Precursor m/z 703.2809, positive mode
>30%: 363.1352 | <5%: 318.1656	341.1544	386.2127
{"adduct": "[2M+Na]+", "neutral_mass": "340.1457", "formula": "C16H24N2O4S", "precursor_ion": "C32H48N4NaO8S2+", "fragments": "363.1352 C16H24N2NaO4S+", "instrument": "Bruker timsTOF Pro 2", "collision_energy": "20 eV", "ccs": "256.5"}
